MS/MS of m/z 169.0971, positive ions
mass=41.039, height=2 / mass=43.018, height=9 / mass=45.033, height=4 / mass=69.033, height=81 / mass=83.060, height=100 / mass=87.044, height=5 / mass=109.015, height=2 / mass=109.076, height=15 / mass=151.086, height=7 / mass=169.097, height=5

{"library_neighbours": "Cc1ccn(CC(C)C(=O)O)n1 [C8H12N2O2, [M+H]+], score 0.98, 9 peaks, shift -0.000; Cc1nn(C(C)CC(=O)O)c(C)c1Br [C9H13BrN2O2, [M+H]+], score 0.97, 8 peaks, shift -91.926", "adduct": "[M+H]+", "formula": "C8H12N2O2", "fragments": "151.086 C8H11N2O+; 109.076 C6H9N2+; 87.044 C4H7O2+; 83.060 C4H7N2+; 69.033 C4H5O+; 45.033 C2H5O+; 43.018 C2H3O+", "smiles": "Cc1ccn(C(C)CC(=O)O)n1", "instrument": "Orbitrap ID-X", "collision_energy": "NCE 30%"}
